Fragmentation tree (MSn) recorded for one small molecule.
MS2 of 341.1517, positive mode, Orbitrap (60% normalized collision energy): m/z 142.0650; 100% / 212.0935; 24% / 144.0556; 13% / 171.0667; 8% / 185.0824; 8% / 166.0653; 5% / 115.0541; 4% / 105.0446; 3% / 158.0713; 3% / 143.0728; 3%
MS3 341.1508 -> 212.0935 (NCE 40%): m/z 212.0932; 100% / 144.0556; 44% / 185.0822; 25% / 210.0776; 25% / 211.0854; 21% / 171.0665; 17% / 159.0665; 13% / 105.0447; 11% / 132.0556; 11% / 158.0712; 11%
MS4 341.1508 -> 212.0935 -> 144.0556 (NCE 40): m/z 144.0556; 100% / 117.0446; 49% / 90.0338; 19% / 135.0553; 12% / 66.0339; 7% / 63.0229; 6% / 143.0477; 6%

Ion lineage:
C20H17N6+ -(C9H7N)-> C11H10N5+
ADDUCT: [M+H]+
FORMULA: C20H16N6
SMILES: Cn1cc(-c2ccc3ncc(Cc4ccc5ncccc5c4)n3n2)cn1
NAME: NVP-BVU972
